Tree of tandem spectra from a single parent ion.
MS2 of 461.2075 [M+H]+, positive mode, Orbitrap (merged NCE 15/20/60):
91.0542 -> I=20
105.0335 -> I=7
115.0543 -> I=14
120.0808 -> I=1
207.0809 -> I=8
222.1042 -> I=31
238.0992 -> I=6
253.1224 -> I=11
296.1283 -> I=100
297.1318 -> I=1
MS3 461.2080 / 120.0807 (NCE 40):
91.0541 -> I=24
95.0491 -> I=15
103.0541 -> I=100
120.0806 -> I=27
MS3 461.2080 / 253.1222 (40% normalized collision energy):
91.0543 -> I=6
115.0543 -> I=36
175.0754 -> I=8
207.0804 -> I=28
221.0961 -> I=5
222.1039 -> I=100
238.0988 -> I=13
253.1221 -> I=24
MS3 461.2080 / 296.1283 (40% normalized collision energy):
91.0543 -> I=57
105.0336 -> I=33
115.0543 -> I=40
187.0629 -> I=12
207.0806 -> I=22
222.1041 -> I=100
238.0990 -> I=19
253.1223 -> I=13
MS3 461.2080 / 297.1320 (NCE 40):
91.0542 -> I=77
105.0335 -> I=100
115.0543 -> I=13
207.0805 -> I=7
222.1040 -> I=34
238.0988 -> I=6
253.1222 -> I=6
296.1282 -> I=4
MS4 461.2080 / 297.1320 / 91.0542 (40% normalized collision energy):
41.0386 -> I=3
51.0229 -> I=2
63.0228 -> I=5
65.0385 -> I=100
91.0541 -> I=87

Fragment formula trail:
C27H29N2O5+, minus C19H19NO5 gives C8H10N+
C27H29N2O5+, minus C10H12N2O3 gives C17H17O2+
C27H29N2O5+, minus C9H11NO2 gives C18H18NO3+
1. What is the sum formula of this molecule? C27H28N2O5
2. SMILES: COc1cc2c(cc1OC)C(c1ccccc1)N(C(=O)NC(Cc1ccccc1)C(=O)O)CC2
